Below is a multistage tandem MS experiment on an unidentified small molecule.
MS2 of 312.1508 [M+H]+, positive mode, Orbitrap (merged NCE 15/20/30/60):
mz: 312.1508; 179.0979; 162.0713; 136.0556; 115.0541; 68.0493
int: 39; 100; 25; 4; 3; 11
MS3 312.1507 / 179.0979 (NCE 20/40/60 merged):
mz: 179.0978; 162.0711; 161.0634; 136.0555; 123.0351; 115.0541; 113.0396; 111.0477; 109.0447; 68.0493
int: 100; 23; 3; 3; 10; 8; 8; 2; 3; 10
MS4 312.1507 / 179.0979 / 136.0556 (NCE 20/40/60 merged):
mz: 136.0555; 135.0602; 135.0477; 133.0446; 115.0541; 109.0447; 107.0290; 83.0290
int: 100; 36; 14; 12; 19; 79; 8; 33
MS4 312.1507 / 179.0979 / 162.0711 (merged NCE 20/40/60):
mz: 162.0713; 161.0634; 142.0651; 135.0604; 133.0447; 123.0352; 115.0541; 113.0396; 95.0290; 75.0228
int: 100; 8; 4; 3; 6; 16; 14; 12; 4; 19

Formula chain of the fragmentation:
C18H19FN3O+, minus C8H7NO gives C10H12FN2+, minus C2H5N gives C8H7FN+
C18H19FN3O+, minus C8H7NO gives C10H12FN2+, minus H3N gives C10H9FN+
Elemental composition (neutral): C18H18FN3O
Enter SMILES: Cc1cccc(NC(=O)N(C2=NCCC2)c2cccc(F)c2)c1
